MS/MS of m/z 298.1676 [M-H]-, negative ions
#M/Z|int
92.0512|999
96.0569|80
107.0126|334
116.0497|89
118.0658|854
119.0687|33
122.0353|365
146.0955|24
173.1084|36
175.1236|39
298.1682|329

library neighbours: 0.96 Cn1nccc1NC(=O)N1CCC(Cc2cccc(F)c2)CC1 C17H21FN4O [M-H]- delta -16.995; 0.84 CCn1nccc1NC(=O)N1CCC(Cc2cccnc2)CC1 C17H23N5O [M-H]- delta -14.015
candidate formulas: C16H21N5O (+0.9 ppm), C14H26N3O2P (-4.6 ppm), C11H21F4N5 (+5.2 ppm), C15H25NO5 (+5.4 ppm), C10H26ClN5O3 (+8.2 ppm); 17 CHNOPSFCl formulas within 10 ppm
formula: C16H21N5O
fragments: 175.1236 C11H15N2-, 173.1084 C11H13N2-, 122.0353 C5H4N3O-, 118.0658 C8H8N-, 116.0497 C8H6N-, 107.0126 C4HN3O-, 96.0569 C4H6N3-, 92.0512 C6H6N-
name: N-(1-methyl-1H-pyrazol-5-yl)-4-[(pyridin-3-yl)methyl]piperidine-1-carboxamide
smiles: Cn1nccc1NC(=O)N1CCC(Cc2cccnc2)CC1
instrument: Bruker timsTOF Pro 2
collision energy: 40 eV
ccs: 180.6
